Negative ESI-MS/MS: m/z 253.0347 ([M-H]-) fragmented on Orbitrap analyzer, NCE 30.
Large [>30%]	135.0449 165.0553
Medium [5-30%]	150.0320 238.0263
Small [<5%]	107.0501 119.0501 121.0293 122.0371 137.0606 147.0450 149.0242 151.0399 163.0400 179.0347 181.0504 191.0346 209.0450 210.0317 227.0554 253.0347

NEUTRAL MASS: 254.0427
FRAGMENTS: 191.0346 C10H7O4-, 165.0553 C9H9O3-, 150.0320 C8H6O3-, 137.0606 C8H9O2-, 135.0449 C8H7O2-
FORMULA: C11H10O7
NAME: (+/-)-strobide B
SMILES: c12c(C(=O)O)c(O)c(C)c(OC)c1C(=O)OC2O
REPORTED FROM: Coccomyces strobi
